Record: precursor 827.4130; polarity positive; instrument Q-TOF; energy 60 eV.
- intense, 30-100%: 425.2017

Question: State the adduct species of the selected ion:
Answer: [2M+Na]+
Question: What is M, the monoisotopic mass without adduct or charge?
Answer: 402.2119
Question: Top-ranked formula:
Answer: C23H28F2N2O2
